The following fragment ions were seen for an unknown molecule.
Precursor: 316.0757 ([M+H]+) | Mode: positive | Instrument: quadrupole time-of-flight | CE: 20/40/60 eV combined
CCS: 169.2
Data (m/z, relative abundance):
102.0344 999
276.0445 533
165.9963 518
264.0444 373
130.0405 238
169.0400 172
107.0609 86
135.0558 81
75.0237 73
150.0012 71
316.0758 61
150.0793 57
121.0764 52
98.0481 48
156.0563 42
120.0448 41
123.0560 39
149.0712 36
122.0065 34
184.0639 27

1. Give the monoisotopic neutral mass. 315.0678
2. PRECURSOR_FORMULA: C15H14N3O3S+
3. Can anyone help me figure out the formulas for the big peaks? 276.0445 C12H10N3O3S+; 264.0444 C11H10N3O3S+; 165.9963 C7H4NO2S+; 107.0609 C6H7N2+; 102.0344 C7H4N+
4. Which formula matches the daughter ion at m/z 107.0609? C6H7N2+
5. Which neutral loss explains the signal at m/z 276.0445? C3H4
6. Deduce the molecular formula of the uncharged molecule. C15H13N3O3S
7. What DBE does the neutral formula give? 11
8. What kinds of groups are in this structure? nitrile, sulfonamide, benzene ring, alkyne
9. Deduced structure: CC#CCN(c1cc(C)on1)S(=O)(=O)c1cccc(C#N)c1
